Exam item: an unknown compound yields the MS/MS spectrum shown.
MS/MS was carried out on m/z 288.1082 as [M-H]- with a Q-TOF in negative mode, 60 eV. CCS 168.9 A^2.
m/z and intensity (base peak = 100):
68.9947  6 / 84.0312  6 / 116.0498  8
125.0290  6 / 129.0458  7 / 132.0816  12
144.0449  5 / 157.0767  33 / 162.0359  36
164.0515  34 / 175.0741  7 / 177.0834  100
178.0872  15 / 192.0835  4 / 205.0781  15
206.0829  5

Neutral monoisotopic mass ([M-H]-): 288.1082 + 1.0073 = 289.1155 Da
With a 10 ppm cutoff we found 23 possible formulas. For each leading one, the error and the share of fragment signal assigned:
C11H14F3N5O +1.5 ppm, 100%
C8H15F4N5O2 -2.5 ppm, 95%
C14H13F2N5 +5.4 ppm, 91%
C7H21FN5O2PS +5.9 ppm, 100%
C11H17F2N5S -6.2 ppm, 91%
Candidate C11H14F3N5O preferred (+1.5 ppm, RDBE 6); candidates such as C7H21FN5O2PS achieve the same coverage only with more heteroatom kinds.
Subformula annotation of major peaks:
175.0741 C9H10F3-, loss of C2H3N5O
132.0816 C9H10N-, loss of C2H3F3N4O
84.0312 CH2N5-, loss of C10H11F3O
68.9947 CF3-, loss of C10H13N5O
Rough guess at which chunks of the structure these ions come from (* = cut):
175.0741 *C1C2CCC(CC2)C1C(F)(F)F
84.0312 *Nc1nnn[nH]1
68.9947 *C(F)(F)F
Verdict: O=C(Nc1nnn[nH]1)C1C2CCC(CC2)C1C(F)(F)F (formula C11H14F3N5O).
